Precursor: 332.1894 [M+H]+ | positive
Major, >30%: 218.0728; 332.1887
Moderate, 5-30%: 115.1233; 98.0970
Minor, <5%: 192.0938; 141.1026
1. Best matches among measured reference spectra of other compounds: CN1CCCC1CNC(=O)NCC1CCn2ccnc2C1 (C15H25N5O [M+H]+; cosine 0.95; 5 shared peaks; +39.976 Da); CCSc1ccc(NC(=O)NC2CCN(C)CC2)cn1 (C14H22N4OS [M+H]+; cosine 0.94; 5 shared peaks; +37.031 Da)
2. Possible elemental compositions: C17H22FN5O (+3.9 ppm), C13H28ClF2N3O2 (-5.1 ppm), C12H25N7O2S (+9.3 ppm); 23 CHNOPSFCl formulas within 10 ppm
3. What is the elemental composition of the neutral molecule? C17H22FN5O
4. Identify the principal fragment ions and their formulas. 218.0728 C11H9FN3O+; 192.0938 C10H11FN3+; 115.1233 C6H15N2+; 98.0970 C6H12N+
5. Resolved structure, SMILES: Cc1cc(NC(=O)NC2CCN(C)CC2)nn1-c1cccc(F)c1
6. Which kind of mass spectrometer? Bruker timsTOF Pro 2
7. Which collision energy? 20 eV
